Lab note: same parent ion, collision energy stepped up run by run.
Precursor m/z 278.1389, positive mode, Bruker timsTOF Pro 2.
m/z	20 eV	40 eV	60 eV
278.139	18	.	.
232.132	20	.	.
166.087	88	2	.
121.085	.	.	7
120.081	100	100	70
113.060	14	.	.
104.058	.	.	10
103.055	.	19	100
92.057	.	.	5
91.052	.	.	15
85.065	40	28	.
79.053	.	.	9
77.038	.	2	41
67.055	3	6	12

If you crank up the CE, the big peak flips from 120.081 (C8H10N+) to 103.055 (C8H7+).
What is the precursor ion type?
[M+H]+
Fragmentation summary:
232.132 C14H18NO2+; 166.087 C9H12NO2+; 120.081 C8H10N+; 113.060 C6H9O2+; 103.055 C8H7+; 85.065 C5H9O+; 77.038 C6H5+; 67.055 C5H7+
What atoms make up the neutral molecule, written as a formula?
C15H19NO4
Structure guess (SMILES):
O=C(NC(Cc1ccccc1)C(=O)O)C1CCOCC1
Substance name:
2-[(oxan-4-yl)formamido]-3-phenylpropanoic acid
